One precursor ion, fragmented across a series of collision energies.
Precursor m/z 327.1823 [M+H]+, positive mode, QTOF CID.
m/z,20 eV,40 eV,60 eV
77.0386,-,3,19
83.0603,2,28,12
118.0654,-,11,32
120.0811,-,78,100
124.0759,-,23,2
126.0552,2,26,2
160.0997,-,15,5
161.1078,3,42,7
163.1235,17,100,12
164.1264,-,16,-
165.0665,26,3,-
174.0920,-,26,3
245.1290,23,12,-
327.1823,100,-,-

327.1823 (C18H23N4O2+) is most intense at low collision energy but is overtaken by 120.0811 (C8H10N+) at high collision energy.
1. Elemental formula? C18H22N4O2
2. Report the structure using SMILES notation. O=C(CCc1nc(C2CC2)no1)N1CCN(c2ccccc2)CC1
3. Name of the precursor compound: 3-(3-cyclopropyl-1,2,4-oxadiazol-5-yl)-1-(4-phenylpiperazin-1-yl)propan-1-one
